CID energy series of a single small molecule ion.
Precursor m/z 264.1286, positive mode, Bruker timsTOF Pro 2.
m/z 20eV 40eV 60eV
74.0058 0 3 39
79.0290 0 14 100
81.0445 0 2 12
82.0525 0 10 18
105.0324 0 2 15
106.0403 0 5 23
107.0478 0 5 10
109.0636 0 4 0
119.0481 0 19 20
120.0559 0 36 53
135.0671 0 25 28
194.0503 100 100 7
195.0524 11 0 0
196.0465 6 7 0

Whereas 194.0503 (C7H8N5S+) is the most intense fragment under gentle conditions, 79.0290 (C4H3N2+) prevails under harsh ones.
ADDUCT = [M+H]+
FRAGMENTS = 194.0503 C7H8N5S+, 81.0445 C4H5N2+, 79.0290 C4H3N2+
FORMULA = C12H17N5S
NAME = 2-[4-methyl-5-(pentan-3-ylsulfanyl)-4H-1,2,4-triazol-3-yl]pyrazine
SMILES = CCC(CC)Sc1nnc(-c2cnccn2)n1C
